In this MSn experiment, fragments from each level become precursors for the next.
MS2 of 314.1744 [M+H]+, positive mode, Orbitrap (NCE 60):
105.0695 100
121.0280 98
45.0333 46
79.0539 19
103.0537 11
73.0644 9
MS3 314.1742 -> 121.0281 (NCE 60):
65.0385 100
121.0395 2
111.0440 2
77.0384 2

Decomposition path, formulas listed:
C19H24NO3+ -(C12H19NO)-> C7H5O2+
1. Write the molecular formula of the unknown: C19H23NO3
2. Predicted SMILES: CCOCCOc1ccc(C(=O)NCCc2ccccc2)cc1
